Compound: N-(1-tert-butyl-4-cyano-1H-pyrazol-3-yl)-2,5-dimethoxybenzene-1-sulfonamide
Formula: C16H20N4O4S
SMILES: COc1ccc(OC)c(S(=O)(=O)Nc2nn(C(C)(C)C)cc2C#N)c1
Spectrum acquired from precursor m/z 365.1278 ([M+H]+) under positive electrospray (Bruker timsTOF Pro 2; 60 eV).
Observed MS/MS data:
above 30% of base peak: [77.0388 [C6H5+], 92.0259 [C4H2N3+]]
5-30%: [79.0544 [C6H7+], 94.0416 [C4H4N3+], 107.0494 [C7H7O+], 109.0650 [C7H9O+], 125.0605 [C7H9O2+]]
below 5%: [63.0229, 81.0699 [C6H9+], 107.0129, 122.0365]
